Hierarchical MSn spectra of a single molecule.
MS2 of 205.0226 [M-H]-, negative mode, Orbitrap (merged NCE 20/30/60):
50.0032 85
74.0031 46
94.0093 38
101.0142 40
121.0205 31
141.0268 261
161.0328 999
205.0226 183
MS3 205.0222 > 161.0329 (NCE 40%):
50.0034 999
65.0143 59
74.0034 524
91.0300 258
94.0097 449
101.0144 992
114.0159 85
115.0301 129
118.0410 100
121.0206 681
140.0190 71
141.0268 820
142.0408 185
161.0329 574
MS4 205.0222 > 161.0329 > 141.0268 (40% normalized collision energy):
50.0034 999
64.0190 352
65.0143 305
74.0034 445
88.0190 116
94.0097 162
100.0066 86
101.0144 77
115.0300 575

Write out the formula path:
C7H4F3N2O2- -(CO2)-> C6H4F3N2- -(FH)-> C6H3F2N2-
Formula	C7H5F3N2O2
Smiles	Nc1ccc(C(F)(F)F)nc1C(=O)O
